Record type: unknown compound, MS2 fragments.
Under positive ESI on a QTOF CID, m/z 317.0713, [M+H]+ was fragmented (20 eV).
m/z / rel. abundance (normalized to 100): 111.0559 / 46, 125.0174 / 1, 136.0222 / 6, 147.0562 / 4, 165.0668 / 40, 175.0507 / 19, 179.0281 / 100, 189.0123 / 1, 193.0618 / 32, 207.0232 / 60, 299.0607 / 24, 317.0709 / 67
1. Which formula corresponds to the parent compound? C14H12N4O3S
2. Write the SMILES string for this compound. O=C(CCc1nc(-c2ccsc2)no1)Nc1ncccc1O
3. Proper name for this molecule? N-(3-hydroxypyridin-2-yl)-3-[3-(thiophen-3-yl)-1,2,4-oxadiazol-5-yl]propanamide
